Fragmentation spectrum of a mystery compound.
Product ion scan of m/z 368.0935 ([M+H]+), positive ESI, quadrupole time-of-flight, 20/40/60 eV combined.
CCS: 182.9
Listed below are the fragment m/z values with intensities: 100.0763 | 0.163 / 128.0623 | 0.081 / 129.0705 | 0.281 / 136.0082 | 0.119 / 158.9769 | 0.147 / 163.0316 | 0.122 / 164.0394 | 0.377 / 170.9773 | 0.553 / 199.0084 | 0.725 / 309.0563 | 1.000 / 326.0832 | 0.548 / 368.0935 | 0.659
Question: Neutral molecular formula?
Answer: C17H19Cl2N3O2
Question: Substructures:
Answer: amide, benzene ring, aryl chloride
Question: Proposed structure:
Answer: CC(=O)NC(C)(C)c1noc(C2(c3ccc(Cl)c(Cl)c3)CCC2)n1
